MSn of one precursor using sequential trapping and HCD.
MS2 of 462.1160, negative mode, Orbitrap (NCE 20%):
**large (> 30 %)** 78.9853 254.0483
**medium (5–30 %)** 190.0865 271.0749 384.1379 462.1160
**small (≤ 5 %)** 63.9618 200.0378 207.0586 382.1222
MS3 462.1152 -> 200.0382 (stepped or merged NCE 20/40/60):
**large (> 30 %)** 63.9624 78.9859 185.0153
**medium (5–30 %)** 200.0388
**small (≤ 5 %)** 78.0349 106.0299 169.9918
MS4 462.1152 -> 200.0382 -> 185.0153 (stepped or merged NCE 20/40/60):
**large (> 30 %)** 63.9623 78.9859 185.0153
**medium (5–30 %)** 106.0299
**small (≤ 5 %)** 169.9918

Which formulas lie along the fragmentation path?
C21H24N3O5S2- -(C13H14N2O2S)-> C8H10NO3S- -(CH3)-> C7H7NO3S-
ADDUCT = [M-H]-
FORMULA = C21H25N3O5S2
NAME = N-(4-methoxyphenyl)-N-(1-methyl-2-oxo-2-{2-[4-(3-thietanyloxy)benzylidene]hydrazino}ethyl)methanesulfonamide
SMILES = C1SCC1Oc1ccc(C=NNC(=O)C(C)N(c2ccc(OC)cc2)S(C)(=O)=O)cc1
